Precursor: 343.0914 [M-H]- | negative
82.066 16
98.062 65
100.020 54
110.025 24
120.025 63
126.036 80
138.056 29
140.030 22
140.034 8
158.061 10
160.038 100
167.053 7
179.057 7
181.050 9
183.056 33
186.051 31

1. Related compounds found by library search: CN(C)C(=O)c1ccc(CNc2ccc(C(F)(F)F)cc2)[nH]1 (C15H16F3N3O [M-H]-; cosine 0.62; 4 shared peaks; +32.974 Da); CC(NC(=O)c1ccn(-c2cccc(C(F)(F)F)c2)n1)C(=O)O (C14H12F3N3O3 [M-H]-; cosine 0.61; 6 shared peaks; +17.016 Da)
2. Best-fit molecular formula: C15H15F3N2O4
3. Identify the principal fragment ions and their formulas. 183.056 C11H7N2O-, 160.038 C7H5F3N-, 140.030 C7H4F2N-, 138.056 C7H8NO2-, 120.025 C7H3FN-, 110.025 C5H4NO2-, 98.062 C5H8NO-, 82.066 C5H8N-
4. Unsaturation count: 8
5. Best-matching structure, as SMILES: CC(C(=O)O)C(=O)NC1CCN(c2ccccc2C(F)(F)F)C1=O
6. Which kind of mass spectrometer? Bruker timsTOF Pro 2
7. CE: 60 eV
8. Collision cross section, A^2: 179.8
